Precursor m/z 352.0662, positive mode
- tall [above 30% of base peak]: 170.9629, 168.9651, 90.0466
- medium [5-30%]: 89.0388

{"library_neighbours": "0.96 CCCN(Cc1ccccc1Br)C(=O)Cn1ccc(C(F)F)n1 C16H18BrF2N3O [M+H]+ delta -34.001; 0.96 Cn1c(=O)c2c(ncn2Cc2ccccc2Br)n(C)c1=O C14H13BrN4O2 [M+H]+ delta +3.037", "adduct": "[M+H]+", "neutral_mass": "351.0582", "formula": "C15H18BrN3O2", "precursor_ion": "C15H19BrN3O2+", "fragments": "168.9651 C7H6Br+; 90.0466 C7H6+; 89.0388 C7H5+", "rdbe": "8", "smiles": "Cc1cc(NC(=O)C(C)N(C)Cc2ccccc2Br)on1", "instrument": "Bruker timsTOF Pro 2", "collision_energy": "60 eV", "ccs": "170.3"}
